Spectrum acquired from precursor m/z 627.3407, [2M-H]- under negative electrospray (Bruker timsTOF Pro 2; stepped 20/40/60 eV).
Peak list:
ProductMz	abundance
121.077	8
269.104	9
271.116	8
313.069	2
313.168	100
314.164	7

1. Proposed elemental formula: C17H22N4O2
2. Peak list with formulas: 313.168 C17H21N4O2-; 269.104 C14H13N4O2-; 121.077 C7H9N2-
3. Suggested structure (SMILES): CC(C)Oc1cncc(C(=O)N2CCC(c3ncc[nH]3)CC2)c1
